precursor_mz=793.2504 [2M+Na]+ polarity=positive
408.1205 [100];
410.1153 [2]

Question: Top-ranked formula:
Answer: C19H20ClN5O2
Question: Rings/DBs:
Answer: 12
Question: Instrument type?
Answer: Bruker timsTOF Pro 2
Question: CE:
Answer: 40 eV
Question: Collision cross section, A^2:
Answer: 262.5
